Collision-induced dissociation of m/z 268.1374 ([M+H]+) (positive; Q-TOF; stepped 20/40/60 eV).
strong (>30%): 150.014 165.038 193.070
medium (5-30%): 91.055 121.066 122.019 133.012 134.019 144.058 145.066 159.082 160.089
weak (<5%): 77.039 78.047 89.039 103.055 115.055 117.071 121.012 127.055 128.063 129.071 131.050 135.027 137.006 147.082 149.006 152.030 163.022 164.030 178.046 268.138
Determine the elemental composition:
C14H21NO2S
2D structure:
COc1ccc2c(c1)C(NCC(C)O)CCCS2
